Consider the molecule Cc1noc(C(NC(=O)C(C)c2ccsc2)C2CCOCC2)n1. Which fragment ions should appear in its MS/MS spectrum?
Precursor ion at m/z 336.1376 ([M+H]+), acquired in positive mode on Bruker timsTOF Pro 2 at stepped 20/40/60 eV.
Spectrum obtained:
111.0269 999 C6H7S+
114.0918 112 C6H12NO+
336.1383 80 C16H22N3O3S+
198.1243 80 C9H16N3O2+
77.0387 66 C6H5+
97.0652 54 C6H9O+
113.0232 50
67.0545 36 C5H7+
Ion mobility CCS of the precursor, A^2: 176.2
